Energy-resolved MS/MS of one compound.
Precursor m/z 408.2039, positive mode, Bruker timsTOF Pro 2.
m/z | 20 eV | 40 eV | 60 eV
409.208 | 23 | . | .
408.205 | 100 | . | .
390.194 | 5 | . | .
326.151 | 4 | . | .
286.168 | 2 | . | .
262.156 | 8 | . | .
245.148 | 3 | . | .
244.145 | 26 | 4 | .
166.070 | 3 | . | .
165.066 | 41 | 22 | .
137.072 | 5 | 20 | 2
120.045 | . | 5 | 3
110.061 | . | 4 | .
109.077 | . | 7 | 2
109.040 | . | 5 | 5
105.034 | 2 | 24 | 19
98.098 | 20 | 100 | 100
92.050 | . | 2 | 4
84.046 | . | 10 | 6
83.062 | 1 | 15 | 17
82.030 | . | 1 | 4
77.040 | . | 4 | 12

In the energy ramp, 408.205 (C22H26N5O3+) starts as the base peak and 98.098 (C6H12N+) ends as it.
What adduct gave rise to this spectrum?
[M+H]+
What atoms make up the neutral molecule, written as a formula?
C22H25N5O3
Identify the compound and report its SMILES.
O=C(CCc1nc(C2CC2)no1)N1CCCCCC1c1noc(-c2ccccc2)n1
